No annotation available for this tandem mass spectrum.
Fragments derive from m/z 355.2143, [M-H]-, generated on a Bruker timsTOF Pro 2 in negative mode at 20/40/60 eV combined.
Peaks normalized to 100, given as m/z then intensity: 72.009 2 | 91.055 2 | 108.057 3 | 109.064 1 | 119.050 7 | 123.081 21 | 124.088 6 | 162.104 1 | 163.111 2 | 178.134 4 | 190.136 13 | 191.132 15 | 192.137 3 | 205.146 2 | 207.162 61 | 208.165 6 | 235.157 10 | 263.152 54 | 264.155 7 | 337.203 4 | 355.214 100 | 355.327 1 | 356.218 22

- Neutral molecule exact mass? 356.2212
- Which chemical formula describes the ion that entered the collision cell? C20H27N4O2-
- Product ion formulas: 337.203 C20H25N4O-, 263.152 C13H19N4O2-, 235.157 C12H19N4O-, 207.162 C11H19N4-, 191.132 C10H15N4-, 190.136 C11H16N3-, 123.081 C8H11O-, 119.050 C8H7O-
- Ion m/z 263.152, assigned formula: C13H19N4O2-
- Detected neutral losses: H2O (water) to 337.203, C7H8 (toluene) to 263.152
- So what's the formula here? C20H28N4O2
- how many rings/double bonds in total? 9
- Functional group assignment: amide; alcohol; benzene ring; piperidine
- Give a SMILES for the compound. CC(C)c1nc(CC2CCN(C(=O)C(O)Cc3ccccc3)CC2)n[nH]1
